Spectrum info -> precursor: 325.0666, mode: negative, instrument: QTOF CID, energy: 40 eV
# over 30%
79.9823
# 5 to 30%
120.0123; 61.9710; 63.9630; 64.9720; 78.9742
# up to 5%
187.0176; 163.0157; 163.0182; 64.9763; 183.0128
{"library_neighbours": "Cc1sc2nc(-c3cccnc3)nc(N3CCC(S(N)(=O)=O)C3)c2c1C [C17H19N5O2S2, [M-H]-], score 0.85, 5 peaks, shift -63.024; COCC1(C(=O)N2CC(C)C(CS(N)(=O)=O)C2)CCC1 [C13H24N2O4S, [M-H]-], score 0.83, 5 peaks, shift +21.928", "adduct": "[M-H]-", "formula": "C14H15FN2O4S", "smiles": "NS(=O)(=O)CCCNC(=O)c1ccc(-c2ccccc2F)o1"}
